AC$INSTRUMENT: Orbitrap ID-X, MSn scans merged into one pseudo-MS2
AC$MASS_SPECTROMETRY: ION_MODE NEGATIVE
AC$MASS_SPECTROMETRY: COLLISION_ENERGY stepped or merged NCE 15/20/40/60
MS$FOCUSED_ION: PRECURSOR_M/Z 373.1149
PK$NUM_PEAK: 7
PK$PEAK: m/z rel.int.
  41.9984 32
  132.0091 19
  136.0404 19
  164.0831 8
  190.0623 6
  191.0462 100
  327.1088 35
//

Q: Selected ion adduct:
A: [M+HCOO]-
Q: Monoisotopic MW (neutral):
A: 328.1172
Q: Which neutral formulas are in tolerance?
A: C13H20ClF3N2O2 (+0.5 ppm), C12H20F3N2O3P (+1.0 ppm), C16H16N4O4 (-1.4 ppm), C15H24Cl2F2O (-1.6 ppm), C9H13F5N8 (-5.0 ppm); 30 CHNOPSFCl formulas within 5 ppm
Q: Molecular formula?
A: C16H16N4O4
Q: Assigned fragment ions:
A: 327.1088 C16H15N4O4-; 191.0462 C9H7N2O3-; 190.0623 C9H8N3O2-; 164.0831 C8H10N3O-; 136.0404 C7H6NO2-; 132.0091 C7H2NO2-; 41.9984 CNO-
Q: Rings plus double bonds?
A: 11
Q: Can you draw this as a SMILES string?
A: O=C(Nc1ccc2c(c1)OCO2)N1CC(c2nc(C3CC3)no2)C1
